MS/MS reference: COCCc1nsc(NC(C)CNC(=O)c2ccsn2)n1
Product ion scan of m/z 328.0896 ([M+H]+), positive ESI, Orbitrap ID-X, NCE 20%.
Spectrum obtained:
BIG PEAKS (30-100%): m/z 169.043 [C7H9N2OS+], 310.079 [C12H16N5OS2+], 328.090 [C12H18N5O2S2+]
MID-SIZE PEAKS (5-30%): m/z 160.054 [C5H10N3OS+]
SMALL PEAKS (0-5%): m/z 111.986 [C4H2NOS+], 129.996, 151.032 [C7H7N2S+], 200.085 [C8H14N3OS+], 271.032, 296.064 [C11H14N5OS2+]
